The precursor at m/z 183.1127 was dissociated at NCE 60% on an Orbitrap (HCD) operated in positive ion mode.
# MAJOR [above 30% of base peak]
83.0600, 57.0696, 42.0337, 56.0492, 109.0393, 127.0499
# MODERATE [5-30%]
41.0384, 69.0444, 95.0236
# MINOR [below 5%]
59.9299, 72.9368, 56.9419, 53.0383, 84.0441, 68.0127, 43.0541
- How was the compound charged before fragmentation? [M+H]+
- Candidate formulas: C9H14N2O2 (-0.6 ppm), C4H15ClN6 (+4.1 ppm)
- What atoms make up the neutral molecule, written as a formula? C9H14N2O2
- What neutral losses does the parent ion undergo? C4H8 (butene) to 127.0499
- Any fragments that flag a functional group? 57.0696 = butyl cation
- Best-matching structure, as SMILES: c1c(C(=O)O)c(C)nn1C(C)(C)C
